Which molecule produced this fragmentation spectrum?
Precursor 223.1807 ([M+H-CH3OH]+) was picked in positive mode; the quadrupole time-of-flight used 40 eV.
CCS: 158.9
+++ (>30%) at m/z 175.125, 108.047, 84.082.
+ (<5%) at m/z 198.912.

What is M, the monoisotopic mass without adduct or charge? 254.1994
Which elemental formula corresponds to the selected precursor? C13H23N2O+
Annotate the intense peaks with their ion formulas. 175.125 C11H15N2+; 84.082 C5H10N+
Write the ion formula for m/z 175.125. C11H15N2+
The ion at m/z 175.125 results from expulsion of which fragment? C2H8O
Which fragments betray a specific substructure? 84.082 = tetrahydropyridinium (piperidine type)
Give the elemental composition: C14H26N2O2
Anyone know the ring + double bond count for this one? 3
Key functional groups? amide, methoxy, secondary amine, piperidine
Assigned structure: COC1(C)CC(NC(=O)C2CCCCN2)C1(C)C
